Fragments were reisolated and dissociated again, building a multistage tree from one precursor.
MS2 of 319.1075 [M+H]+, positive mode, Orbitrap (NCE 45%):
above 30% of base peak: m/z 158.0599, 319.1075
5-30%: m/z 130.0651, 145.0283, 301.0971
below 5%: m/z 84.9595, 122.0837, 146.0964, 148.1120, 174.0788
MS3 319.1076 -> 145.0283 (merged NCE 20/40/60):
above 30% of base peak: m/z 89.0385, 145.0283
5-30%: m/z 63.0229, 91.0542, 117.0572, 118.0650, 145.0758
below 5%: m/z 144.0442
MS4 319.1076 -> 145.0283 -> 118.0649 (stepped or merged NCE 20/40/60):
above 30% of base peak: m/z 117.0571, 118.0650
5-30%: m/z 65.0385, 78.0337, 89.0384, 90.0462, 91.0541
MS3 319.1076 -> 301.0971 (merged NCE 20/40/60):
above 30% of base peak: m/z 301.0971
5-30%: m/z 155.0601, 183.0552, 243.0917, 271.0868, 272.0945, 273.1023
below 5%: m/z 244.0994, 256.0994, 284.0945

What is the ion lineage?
C19H15N2O3+ -(C10H10N2O)-> C9H5O2+
C19H15N2O3+ -(H2O)-> C19H13N2O2+
FORMULA: C19H14N2O3
SMILES: c1coc(-c2ccc(CNC(=O)c3cc4ccccc4o3)cn2)c1
